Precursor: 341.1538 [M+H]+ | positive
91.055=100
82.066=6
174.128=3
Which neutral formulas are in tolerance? C16H24N2O4S (+2.5 ppm), C14H26FO6P (+4.2 ppm), C11H25ClN6O2S (+5.0 ppm); 59 CHNOPSFCl formulas within 10 ppm. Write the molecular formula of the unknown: C16H24N2O4S. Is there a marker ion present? 91.055 = benzyl/tropylium. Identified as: 2-methoxy-N-(1-phenylmethanesulfonylpiperidin-4-yl)propanamide. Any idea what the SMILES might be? C1CN(S(=O)(=O)Cc2ccccc2)CCC1NC(=O)C(C)OC. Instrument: Bruker timsTOF Pro 2. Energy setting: 40 eV. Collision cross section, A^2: 175.7.
